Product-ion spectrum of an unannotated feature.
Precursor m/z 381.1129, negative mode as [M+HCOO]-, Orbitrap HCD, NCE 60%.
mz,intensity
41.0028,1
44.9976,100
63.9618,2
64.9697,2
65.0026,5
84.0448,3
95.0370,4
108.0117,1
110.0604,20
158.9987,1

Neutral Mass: 336.1144
Formula: C16H20N2O4S
Rdbe: 8
Groups: amide, sulfonamide, benzene ring, furan
Smiles: CN(C)S(=O)(=O)c1ccc(C(=O)NCCCc2ccccc2)o1
